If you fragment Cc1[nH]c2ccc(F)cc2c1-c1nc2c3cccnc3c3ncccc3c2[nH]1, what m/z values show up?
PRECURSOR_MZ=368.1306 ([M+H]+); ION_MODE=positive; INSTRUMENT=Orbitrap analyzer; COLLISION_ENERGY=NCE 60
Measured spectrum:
148.0556 , 17
167.0605 , 100
194.0714 , 11
220.0748 , 17
221.0825 , 41
233.0824 , 13
353.1070 , 90
368.1304 , 69
